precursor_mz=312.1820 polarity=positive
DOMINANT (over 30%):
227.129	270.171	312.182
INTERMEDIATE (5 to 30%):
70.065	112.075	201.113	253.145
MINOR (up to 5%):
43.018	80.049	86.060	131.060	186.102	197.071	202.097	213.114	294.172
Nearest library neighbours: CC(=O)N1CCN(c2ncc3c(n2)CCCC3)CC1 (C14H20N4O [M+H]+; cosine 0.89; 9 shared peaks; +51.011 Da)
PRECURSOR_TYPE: [M+H]+
Formulas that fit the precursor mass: C17H21N5O (+0.4 ppm), C9H23ClFN9 (-0.6 ppm), C13H26FNO6 (+1.0 ppm), C15H26N3O2P (-4.9 ppm); 10 CHNOPSFCl formulas within 5 ppm
Predicted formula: C17H21N5O
Main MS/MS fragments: 270.171 C15H20N5+, 227.129 C13H15N4+, 112.075 C6H10NO+
Structure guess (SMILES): CCc1cc(N2CCN(C(C)=O)CC2)nc(-c2ccncc2)n1
MS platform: Orbitrap ID-X
Which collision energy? 45% (normalized)
